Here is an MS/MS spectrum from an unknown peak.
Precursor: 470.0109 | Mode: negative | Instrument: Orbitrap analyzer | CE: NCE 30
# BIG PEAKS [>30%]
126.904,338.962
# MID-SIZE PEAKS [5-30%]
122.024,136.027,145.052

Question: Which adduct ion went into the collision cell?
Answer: [M]-
Question: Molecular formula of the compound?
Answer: C19H13IN5O2+
Question: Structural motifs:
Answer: nitro, benzene ring
Question: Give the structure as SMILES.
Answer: O=[N+]([O-])c1ccc(-[n+]2nc(-c3ccccc3)nn2-c2ccc(I)cc2)cc1
Question: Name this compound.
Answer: Iodonitrotetrazolium
